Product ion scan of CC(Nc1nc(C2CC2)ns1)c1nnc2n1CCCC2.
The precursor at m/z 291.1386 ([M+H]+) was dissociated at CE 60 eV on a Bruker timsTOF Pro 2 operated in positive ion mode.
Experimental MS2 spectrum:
mass  Rel. Int.
82.041  0.349
83.048  0.275
100.022  0.272
101.017  0.176
108.056  0.324
109.064  0.353
124.087  0.826
150.103  1.000
CCS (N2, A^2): 168.6
